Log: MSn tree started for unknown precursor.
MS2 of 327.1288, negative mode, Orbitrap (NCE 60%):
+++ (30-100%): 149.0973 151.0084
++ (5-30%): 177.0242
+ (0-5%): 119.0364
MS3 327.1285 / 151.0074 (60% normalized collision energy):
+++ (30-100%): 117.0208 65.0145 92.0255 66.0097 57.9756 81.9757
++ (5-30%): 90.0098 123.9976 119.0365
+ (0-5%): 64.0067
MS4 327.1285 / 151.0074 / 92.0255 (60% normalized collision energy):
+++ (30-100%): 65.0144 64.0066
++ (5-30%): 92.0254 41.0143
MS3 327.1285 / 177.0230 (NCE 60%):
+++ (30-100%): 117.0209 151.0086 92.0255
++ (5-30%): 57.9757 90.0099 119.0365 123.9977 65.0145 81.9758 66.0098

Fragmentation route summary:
C17H19N4OS-, minus C12H16O gives C5H3N4S-, minus CHNS gives C4H2N3-
C17H19N4OS-, minus C10H14O gives C7H5N4S-
{"adduct": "[M-H]-", "formula": "C17H20N4OS", "smiles": "Cc1ccc(C(C)C)c(OCCSc2ncnc3nc[nH]c23)c1"}
